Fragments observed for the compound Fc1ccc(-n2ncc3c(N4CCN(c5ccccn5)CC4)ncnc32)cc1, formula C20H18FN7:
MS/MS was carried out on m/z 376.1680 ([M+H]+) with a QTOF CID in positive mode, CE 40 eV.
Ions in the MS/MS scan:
strong (>30%): 256.0997 [C13H11FN5+]
medium (5-30%): 121.0764 [C7H9N2+] 147.0922 [C9H11N2+] 229.0892 282.1161 [C15H13FN5+]
weak (<5%): 212.0624
CCS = 191.0
